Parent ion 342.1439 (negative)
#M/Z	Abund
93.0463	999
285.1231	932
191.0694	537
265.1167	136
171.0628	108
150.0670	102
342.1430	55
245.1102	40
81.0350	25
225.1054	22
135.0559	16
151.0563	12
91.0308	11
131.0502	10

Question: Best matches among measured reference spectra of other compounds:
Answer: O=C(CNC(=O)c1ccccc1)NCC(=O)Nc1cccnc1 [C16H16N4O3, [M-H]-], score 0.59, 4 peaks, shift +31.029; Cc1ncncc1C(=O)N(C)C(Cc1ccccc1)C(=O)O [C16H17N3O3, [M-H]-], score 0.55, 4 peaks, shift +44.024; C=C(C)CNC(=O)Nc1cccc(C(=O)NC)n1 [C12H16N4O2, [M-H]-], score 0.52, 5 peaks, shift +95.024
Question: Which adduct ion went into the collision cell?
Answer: [M-H]-
Question: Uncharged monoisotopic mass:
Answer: 343.1508
Question: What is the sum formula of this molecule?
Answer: C16H20F3N3O2
Question: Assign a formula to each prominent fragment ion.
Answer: 285.1231 C14H16F3N2O-, 191.0694 C9H10F3O-, 171.0628 C9H9F2O-, 150.0670 C7H8N3O-, 93.0463 C5H5N2-
Question: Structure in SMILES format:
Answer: CNC(=O)c1cccc(NC(=O)CC2CCC(C(F)(F)F)CC2)n1
Question: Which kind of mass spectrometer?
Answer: Bruker timsTOF Pro 2
Question: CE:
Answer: 40 eV
Question: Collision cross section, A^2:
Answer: 184.1
